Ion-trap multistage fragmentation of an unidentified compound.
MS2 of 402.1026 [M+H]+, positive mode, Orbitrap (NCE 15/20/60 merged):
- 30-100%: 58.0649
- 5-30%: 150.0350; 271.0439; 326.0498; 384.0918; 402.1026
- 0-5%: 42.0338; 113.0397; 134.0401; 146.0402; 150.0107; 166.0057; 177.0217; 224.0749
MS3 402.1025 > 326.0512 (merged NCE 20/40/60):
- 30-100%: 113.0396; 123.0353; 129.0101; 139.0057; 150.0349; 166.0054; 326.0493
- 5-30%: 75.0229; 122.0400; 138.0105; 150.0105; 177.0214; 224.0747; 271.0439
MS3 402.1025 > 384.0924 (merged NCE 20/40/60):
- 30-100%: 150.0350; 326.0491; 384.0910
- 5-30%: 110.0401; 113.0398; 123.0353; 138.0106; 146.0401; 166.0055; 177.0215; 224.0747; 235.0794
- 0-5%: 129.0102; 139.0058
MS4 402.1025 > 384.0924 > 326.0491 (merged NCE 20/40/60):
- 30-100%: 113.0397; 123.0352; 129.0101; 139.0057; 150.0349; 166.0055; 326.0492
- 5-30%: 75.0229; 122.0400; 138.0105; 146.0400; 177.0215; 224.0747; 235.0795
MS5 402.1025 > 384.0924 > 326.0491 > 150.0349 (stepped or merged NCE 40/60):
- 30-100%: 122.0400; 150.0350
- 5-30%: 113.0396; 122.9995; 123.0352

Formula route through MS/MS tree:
C20H18ClFN3O3+ -(C3H8O2)-> C17H10ClFN3O+
C20H18ClFN3O3+ -(H2O)-> C20H16ClFN3O2+ -(C3H6O)-> C17H10ClFN3O+
Best-fit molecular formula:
C20H17ClFN3O3
What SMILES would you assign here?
CC(CO)NC(=O)c1cc(-c2ccc(Cl)cc2)nn(-c2cccc(F)c2)c1=O
